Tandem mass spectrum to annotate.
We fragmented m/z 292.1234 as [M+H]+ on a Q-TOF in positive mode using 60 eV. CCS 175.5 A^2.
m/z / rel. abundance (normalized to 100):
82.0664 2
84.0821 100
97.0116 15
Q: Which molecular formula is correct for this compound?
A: C13H17N5OS
Q: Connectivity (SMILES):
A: O=C(NCc1ccsc1)c1ncn(C2CCCNC2)n1
Q: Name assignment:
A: 1-(piperidin-3-yl)-N-[(thiophen-3-yl)methyl]-1H-1,2,4-triazole-3-carboxamide
